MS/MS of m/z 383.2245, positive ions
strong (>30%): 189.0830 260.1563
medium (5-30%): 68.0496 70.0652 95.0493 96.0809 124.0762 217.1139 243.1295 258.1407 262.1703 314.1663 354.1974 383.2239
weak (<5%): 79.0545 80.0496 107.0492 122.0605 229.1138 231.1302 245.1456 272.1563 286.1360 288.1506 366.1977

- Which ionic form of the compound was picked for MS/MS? [M+H]+
- Anyone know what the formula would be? C22H27FN4O
- Major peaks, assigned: 354.1974 C21H25FN3O+; 260.1563 C15H19FN3+; 258.1407 C15H17FN3+; 189.0830 C11H10FN2+; 124.0762 C7H10NO+; 96.0809 C6H10N+; 95.0493 C6H7O+; 70.0652 C4H8N+
- How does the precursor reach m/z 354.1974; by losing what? CH3N
- Please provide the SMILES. c1cccc(-n2ncc3c2CC(C)(C)CN(C(=O)C2CC24CCNC4)C3)c1F
- MS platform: Bruker timsTOF Pro 2
- CE: 40 eV
- CCS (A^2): 187.7
